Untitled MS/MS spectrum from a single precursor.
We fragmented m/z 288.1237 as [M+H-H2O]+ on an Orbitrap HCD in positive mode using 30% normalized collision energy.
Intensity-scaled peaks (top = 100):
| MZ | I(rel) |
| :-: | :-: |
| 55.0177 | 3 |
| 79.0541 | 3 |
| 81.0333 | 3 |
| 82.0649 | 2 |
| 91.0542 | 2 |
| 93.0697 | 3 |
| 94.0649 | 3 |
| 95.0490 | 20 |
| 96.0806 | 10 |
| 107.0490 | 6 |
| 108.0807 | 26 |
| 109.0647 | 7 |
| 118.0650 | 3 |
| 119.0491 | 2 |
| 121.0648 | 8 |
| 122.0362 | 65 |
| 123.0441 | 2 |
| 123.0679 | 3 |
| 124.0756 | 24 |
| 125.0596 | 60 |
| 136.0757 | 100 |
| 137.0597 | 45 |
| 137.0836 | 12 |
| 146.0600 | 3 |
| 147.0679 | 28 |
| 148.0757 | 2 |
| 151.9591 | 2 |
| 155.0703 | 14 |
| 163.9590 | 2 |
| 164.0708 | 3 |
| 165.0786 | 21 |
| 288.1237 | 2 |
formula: C16H19NO5
smiles: COc1ccccc1OCC(=O)NCC(C)(O)c1ccco1
